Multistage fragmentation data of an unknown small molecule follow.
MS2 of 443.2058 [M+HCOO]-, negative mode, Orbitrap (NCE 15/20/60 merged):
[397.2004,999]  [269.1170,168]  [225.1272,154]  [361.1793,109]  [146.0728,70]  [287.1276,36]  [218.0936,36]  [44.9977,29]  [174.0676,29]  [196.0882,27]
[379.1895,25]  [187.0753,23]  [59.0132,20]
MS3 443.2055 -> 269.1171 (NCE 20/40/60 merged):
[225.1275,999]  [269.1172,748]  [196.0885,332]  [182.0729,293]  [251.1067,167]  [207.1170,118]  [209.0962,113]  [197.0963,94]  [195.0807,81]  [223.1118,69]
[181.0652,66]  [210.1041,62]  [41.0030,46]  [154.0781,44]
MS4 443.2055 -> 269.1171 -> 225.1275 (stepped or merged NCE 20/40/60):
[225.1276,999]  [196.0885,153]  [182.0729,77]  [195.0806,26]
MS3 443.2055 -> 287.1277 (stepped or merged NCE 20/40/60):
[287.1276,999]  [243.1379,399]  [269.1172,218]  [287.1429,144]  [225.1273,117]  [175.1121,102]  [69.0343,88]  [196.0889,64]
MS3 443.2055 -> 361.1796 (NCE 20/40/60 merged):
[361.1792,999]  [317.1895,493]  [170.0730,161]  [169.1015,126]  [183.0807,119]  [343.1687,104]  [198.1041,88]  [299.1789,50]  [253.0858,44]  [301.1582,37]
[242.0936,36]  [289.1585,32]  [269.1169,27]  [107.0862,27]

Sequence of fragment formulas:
C25H31O7- -(C8H14O4)-> C17H17O3- -(CO2)-> C16H17O-
C25H31O7- -(C8H12O3)-> C17H19O4-
C25H31O7- -(CH6O4)-> C24H25O3-
Anyone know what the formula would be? C24H30O5. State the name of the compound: beraprost. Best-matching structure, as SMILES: CC#CCC(C)C(O)C=CC1C(O)CC2Oc3c(CCCC(=O)O)cccc3C21.
